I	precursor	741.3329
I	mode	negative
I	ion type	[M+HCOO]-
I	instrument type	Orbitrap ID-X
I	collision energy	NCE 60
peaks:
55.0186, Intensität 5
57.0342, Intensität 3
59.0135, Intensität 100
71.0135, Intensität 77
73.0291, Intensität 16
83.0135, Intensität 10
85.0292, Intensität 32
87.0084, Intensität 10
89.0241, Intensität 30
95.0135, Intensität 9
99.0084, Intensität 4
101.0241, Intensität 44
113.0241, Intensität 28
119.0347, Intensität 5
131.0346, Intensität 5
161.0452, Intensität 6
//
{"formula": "C35H52O14", "fragments": "101.0241 C4H5O3-, 89.0241 C3H5O3-, 85.0292 C4H5O2-, 71.0135 C3H3O2-, 59.0135 C2H3O2-", "class": "Steroids and steroid derivatives / Steroidal glycosides", "smiles": "CC12CCC(OC3OC(CO)C(O)C(OC4OC(CO)C(O)C(O)C4O)C3O)CC1=CCC1C2CCC2(C)C(=C3COC(=O)C3)CCC12O"}
